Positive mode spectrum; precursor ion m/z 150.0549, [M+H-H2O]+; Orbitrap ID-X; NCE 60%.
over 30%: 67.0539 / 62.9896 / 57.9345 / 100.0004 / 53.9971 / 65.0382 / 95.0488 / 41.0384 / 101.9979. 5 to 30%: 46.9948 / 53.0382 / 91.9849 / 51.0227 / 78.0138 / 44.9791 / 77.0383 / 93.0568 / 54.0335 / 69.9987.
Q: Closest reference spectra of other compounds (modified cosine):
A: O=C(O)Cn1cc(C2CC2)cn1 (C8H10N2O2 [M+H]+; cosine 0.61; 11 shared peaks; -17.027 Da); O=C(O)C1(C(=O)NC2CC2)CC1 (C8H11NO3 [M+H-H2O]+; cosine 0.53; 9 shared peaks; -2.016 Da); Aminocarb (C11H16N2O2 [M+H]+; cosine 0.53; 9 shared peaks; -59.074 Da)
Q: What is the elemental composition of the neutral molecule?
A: C8H9NO3
Q: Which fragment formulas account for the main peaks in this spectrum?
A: 93.0568 C6H7N+
Q: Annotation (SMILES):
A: CCc1c[nH]c(=O)c(C(=O)O)c1
